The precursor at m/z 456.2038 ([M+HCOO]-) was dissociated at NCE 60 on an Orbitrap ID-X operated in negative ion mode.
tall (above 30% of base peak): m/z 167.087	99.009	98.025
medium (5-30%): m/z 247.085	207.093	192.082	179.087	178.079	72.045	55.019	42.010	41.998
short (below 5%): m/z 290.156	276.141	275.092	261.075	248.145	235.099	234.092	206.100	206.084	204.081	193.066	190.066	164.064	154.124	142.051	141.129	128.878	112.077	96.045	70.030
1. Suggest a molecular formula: C24H29NO5
2. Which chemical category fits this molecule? Benzene and substituted derivatives / Biphenyls and derivatives
3. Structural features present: carboxylic acid, ester, amide, benzene ring
4. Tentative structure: c1ccc(-c2ccc(CC(CC(C)C(=O)OCC)NC(=O)CCC(=O)O)cc2)cc1
5. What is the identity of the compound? Sacubitril
